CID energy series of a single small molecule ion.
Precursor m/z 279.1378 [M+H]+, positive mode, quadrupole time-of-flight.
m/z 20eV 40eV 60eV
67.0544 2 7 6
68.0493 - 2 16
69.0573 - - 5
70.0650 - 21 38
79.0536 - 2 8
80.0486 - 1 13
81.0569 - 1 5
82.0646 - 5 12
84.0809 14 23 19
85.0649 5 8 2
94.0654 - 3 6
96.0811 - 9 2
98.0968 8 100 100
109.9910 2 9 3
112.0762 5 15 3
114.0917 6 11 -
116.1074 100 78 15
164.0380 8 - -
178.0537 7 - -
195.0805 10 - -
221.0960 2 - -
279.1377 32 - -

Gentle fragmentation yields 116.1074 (C6H14NO+) as the main ion, while stronger fragmentation makes 98.0968 (C6H12N+) the main ion.
{"formula": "C11H22N2O4S", "smiles": "CC1CN(S(=O)(=O)NCC2CCCO2)CC(C)O1"}
